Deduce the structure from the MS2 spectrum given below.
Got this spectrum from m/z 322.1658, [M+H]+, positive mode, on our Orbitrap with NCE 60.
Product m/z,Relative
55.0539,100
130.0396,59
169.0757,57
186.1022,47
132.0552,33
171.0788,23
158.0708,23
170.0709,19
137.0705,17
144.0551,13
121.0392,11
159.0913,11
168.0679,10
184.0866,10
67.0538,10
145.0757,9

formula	C18H19N5O
name	3-(3-{[(6-cyclopropylpyridazin-3-yl)oxy]methyl}pyrrolidin-1-yl)pyridine-4-carbonitrile
smiles	N#Cc1ccncc1N1CCC(COc2ccc(C3CC3)nn2)C1
